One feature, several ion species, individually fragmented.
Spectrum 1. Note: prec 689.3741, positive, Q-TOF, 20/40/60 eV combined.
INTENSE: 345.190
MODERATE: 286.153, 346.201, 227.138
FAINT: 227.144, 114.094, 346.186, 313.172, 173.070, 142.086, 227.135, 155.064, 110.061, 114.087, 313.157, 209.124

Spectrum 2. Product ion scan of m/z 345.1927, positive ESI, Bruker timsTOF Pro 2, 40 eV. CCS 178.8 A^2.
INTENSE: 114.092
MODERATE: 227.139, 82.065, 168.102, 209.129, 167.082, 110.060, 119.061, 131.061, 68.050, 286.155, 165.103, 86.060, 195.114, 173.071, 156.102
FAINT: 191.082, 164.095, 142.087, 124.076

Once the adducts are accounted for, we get 344.1834 from 689.3741 as [2M+H]+, 344.1854 from 345.1927 as [M+H]+.
1. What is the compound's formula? C18H24N4O3
2. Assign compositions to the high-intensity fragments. from the [2M+H]+ precursor, 345.190 C18H25N4O3+; 227.138 C11H19N2O3+
3. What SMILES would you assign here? CNC(=O)C1(COC)CCCN1C(=O)CCn1cnc2ccccc21
